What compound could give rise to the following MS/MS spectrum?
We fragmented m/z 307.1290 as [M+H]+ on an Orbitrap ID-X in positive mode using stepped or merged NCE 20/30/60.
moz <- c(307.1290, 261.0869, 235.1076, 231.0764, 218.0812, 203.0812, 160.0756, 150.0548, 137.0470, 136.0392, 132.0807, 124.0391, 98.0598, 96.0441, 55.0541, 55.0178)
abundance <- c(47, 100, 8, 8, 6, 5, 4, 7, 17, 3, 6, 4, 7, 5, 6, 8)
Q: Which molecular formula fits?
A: C15H18N2O5
Q: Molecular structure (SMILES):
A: CCOC(=O)NCC1CC(=O)N(c2ccc3c(c2)OCO3)C1
